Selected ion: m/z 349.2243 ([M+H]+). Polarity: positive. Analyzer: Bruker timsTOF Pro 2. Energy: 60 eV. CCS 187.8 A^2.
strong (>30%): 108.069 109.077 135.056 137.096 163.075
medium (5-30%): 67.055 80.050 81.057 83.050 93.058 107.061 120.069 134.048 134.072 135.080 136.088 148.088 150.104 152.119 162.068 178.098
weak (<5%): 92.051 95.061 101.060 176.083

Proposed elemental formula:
C18H28N4O3
Connectivity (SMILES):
OC(=O)C1CC(C(C)NC(=O)Nc2ccc(C)nc2N(C)C)C1(C)C
